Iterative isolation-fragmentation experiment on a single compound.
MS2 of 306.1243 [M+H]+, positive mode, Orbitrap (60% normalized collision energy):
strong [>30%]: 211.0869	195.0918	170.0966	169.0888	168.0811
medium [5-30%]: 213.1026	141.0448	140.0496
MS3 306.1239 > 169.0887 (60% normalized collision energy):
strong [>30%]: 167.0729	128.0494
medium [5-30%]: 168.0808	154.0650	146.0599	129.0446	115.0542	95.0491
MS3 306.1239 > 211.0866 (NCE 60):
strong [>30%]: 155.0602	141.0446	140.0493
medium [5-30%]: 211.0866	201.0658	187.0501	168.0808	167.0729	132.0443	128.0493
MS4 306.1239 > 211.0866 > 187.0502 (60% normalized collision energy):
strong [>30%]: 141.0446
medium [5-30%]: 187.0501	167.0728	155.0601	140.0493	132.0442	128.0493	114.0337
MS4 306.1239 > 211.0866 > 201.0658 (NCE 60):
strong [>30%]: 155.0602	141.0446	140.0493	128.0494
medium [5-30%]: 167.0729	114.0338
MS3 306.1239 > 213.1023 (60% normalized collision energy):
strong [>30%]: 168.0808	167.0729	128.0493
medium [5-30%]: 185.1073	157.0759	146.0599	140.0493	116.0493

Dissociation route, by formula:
C18H16N3O2+ -(C6H5N2O2)-> C12H11N+
C18H16N3O2+ -(C5H5NO)-> C13H11N2O+
C18H16N3O2+ -(C5H3NO)-> C13H13N2O+
Question: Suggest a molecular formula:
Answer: C18H15N3O2
Question: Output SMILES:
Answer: C1CC1c1cc(C(=O)NN=Cc2ccoc2)c2ccccc2n1
